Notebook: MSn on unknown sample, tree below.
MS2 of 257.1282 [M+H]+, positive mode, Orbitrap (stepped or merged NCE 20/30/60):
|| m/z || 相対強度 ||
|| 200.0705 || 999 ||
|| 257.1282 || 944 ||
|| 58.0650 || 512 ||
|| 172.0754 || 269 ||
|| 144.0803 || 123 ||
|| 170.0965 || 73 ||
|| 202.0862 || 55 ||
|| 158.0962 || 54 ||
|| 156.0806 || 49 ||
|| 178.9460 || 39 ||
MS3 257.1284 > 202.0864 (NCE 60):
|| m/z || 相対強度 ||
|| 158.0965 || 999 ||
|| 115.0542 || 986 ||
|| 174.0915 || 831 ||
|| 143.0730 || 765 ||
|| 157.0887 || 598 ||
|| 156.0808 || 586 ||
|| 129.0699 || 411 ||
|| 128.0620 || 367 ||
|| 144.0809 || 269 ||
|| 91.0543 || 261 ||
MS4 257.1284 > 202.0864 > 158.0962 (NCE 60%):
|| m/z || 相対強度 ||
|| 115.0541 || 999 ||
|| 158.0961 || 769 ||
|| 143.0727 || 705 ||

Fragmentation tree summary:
C15H17N2O2+ -(C3H5N)-> C12H12NO2+ -(CO2)-> C11H12N+
Formula	C15H16N2O2
Smiles	CCN1CCc2nc3ccccc3c(C(=O)O)c2C1
